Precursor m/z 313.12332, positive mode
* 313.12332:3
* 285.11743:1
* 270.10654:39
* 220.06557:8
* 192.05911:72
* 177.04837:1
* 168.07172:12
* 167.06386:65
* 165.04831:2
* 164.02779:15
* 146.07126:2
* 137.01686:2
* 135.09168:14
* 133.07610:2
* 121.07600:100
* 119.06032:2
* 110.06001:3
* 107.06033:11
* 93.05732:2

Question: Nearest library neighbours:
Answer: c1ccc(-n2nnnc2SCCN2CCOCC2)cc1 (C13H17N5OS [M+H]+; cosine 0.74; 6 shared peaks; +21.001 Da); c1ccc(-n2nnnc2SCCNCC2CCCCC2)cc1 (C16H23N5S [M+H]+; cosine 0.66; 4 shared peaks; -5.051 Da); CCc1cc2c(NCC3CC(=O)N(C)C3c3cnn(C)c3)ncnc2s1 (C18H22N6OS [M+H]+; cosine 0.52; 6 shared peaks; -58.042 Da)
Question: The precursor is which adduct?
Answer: [M+H]+
Question: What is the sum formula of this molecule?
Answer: C15H16N6S
Question: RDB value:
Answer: 11
Question: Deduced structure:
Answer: c1ccc(-n2nnnc2SCCNCc2ccccn2)cc1
Question: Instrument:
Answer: Orbitrap ID-X
Question: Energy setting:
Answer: 20% (normalized)
